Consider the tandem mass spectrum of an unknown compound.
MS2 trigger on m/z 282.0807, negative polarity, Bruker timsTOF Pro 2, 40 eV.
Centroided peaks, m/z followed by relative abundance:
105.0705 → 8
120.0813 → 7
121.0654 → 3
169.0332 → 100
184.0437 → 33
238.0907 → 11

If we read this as [M-H]-, the neutral should be 282.0807 + 1.0073 = 283.0880 Da.
Of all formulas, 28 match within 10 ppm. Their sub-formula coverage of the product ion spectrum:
C11H11F2N5O2 -0.4 ppm, 100%
C13H17NO4S +0.5 ppm, 100%
C12H15FN3O2P -2.2 ppm, 100%
C10H15F2NO6 +4.4 ppm, 100%
Product-ion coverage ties C13H17NO4S with C11H11F2N5O2; formula assigned as C13H17NO4S (+0.5 ppm, RDBE 6).
The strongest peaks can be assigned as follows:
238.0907 C12H16NO2S-, loss of carbon dioxide (CO2)
184.0437 C8H10NO2S-, loss of C5H6O2
169.0332 C8H9O2S-, loss of C5H7NO2
105.0705 C8H9-, loss of C5H7NO4S
Bond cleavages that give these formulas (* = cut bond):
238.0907 *C1CCN(S(=O)(=O)c2cccc(CC)c2)C1
184.0437 *N(*)S(=O)(=O)c1cccc(CC)c1
169.0332 *S(=O)(=O)c1cccc(CC)c1
105.0705 *c1cccc(CC)c1
Record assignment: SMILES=CCc1cccc(S(=O)(=O)N2CCC(C(=O)O)C2)c1; formula=C13H17NO4S
